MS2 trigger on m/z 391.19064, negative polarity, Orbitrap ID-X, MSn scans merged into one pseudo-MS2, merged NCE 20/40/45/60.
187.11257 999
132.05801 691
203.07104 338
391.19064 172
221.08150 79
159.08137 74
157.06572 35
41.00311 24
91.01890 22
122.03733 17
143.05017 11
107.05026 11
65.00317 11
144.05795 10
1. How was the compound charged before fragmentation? [M-H]-
2. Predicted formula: C25H28O4
3. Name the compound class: Phenylpropanoids and polyketides / Flavonoids
4. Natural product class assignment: Shikimates and Phenylpropanoids / Flavonoids
5. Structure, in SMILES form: CC(C)=CCc1cc(C2CC(=O)c3ccc(O)c(CC=C(C)C)c3O2)ccc1O
6. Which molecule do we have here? Glabrol
